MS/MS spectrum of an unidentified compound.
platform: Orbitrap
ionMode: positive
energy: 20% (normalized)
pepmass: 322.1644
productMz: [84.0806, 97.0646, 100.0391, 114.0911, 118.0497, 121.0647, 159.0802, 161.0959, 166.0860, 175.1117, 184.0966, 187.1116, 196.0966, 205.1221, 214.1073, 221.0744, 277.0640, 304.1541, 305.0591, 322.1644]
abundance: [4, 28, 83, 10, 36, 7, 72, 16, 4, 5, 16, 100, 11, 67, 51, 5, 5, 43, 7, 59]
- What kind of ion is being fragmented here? [M+H]+
- Identify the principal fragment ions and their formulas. 187.1116 C13H15O+; 159.0802 C11H11O+; 100.0391 C4H6NO2+
- Which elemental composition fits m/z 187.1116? C13H15O+
- Formula: C17H23NO5
- Degrees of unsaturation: 7
- What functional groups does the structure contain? carboxylic acid, amide, methoxy, benzene ring
- What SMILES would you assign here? COc1ccc(C2(CNC(=O)CCC(=O)O)CCOCC2)cc1
